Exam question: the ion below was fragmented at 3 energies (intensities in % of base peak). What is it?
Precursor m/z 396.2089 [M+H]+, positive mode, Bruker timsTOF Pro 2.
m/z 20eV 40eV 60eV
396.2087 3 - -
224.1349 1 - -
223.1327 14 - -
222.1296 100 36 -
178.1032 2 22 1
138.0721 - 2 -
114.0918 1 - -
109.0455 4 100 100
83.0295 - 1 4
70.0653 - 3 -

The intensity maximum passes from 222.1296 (C13H17FNO+) at low energy to 109.0455 (C7H6F+) at high energy.
fragments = 222.1296 C13H17FNO+; 178.1032 C11H13FN+; 109.0455 C7H6F+
formula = C23H26FN3O2
name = N-[(4-fluorophenyl)methyl]-N-({3-[(2-methylphenyl)methyl]-1,2,4-oxadiazol-5-yl}methyl)oxan-4-amine
smiles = Cc1ccccc1Cc1noc(CN(Cc2ccc(F)cc2)C2CCOCC2)n1
